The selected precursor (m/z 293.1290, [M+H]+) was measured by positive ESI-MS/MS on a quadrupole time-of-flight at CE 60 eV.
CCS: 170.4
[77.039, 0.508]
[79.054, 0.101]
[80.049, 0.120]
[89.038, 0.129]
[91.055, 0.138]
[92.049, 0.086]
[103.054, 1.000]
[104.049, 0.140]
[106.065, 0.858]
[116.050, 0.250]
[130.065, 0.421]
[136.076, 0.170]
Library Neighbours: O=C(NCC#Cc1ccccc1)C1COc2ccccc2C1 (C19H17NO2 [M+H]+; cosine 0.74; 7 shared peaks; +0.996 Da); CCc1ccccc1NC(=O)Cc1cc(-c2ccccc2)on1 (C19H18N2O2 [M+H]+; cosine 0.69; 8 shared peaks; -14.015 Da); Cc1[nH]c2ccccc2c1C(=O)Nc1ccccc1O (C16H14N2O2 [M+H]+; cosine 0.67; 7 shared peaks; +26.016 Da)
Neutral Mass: 292.1212
Candidate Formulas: C18H16N2O2 (+1.9 ppm), C10H20N4O4S (+4.1 ppm), C17H21ClO2 (-4.4 ppm), C7H18F2N4O6 (+7.8 ppm), C12H21ClN2O4 (+9.4 ppm); 31 CHNOPSFCl formulas within 10 ppm
Formula: C18H16N2O2
Precursor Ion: C18H17N2O2+
Smiles: C(Cc1ccc(C#N)cc1)C(=O)N1CCOc2ccccc21
